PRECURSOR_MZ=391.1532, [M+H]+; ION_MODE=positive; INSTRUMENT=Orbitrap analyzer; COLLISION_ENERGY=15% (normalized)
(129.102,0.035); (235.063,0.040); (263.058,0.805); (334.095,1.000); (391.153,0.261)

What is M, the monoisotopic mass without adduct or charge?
390.1459
Which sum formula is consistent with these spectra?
C19H23ClN4O3
Annotated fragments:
334.095 C16H17ClN3O3+; 263.058 C13H12ClN2O2+; 235.063 C12H12ClN2O+; 129.102 C6H13N2O+
SMILES:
CN(CC(=O)NC1CC1)C(=O)C1CCN(c2noc3ccc(Cl)cc23)CC1
